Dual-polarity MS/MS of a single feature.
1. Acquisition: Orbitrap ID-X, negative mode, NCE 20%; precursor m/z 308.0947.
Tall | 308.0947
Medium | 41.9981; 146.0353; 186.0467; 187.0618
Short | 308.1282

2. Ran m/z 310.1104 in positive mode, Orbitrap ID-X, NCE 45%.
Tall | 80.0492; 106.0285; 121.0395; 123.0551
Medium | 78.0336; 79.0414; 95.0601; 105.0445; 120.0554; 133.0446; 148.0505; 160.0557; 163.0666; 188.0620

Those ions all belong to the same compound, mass 309.1020 from 308.0947 as [M-H]-; 309.1031 from 310.1104 as [M+H]+.
- MolecularFormula: C16H12FN5O
- Which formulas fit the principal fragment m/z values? from the [M+H]+ precursor, 163.0666 C9H8FN2+; 123.0551 C6H7N2O+; 121.0395 C6H5N2O+; 106.0285 C6H4NO+; 80.0492 C5H6N+
- SMILES: O=C(NN=Cc1cn[nH]c1-c1ccc(F)cc1)c1ccncc1
